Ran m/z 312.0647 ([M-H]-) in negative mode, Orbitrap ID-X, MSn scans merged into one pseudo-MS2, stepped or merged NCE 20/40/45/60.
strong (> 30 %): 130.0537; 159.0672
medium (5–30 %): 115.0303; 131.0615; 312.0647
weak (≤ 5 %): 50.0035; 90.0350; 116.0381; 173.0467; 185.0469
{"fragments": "185.0469 C9H5N4O-, 159.0672 C8H7N4-", "formula": "C15H12ClN5O", "smiles": "O=C(Cc1nc(-c2ccccn2)n[nH]1)Nc1ccc(Cl)cc1"}
